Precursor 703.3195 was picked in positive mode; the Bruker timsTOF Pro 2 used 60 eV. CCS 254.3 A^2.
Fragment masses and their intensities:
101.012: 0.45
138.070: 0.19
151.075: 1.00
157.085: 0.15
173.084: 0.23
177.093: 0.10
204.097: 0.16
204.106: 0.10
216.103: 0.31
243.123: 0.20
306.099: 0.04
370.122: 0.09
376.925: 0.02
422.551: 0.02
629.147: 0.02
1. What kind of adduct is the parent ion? [2M+Na]+
2. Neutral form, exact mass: 340.1648
3. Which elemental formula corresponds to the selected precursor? C34H40N12NaO4+
4. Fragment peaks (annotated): 306.099 C16H12N5O2+; 151.075 C9H11O2+
5. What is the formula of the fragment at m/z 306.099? C16H12N5O2+
6. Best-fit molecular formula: C17H20N6O2
7. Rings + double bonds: 11
8. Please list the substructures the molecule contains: methoxy, benzene ring
9. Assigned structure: COc1ccc(CN(CC2CC2)c2ccc3nnnn3n2)c(OC)c1
